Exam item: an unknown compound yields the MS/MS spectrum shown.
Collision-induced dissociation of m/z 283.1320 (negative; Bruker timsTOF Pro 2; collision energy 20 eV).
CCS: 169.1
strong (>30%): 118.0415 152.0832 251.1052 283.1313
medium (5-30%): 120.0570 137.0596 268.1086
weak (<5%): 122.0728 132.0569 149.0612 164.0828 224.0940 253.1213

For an [M-H]- ion, the uncharged species has mass 283.1320 + 1.0073 = 284.1393 Da.
Mass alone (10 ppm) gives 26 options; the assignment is C14H16N6O, error +2.5 ppm, RDBE 10.
Key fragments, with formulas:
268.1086 C13H12N6O-, loss of a methyl radical (CH3)
251.1052 C13H11N6-, loss of methanol (CH4O)
164.0828 C8H10N3O-, loss of C6H5N3
152.0832 C7H10N3O-, loss of C7H5N3
120.0570 C6H6N3-, loss of C8H9N3O
118.0415 C6H4N3-, loss of C8H11N3O
Rough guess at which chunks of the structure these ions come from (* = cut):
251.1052 *C1CC(c2nc(C)n[nH]2)N(c2ccc(C#N)nc2)C1
164.0828 *CC(CC(*)c1nc(C)n[nH]1)OC
152.0832 *C(CC(*)c1nc(C)n[nH]1)OC
120.0570 *N(*)c1ccc(C#N)nc1
Best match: 5-[(2S,4R)-4-methoxy-2-(3-methyl-1H-1,2,4-triazol-5-yl)pyrrolidin-1-yl]pyridine-2-carbonitrile (C14H16N6O), SMILES COC1CC(c2nc(C)n[nH]2)N(c2ccc(C#N)nc2)C1
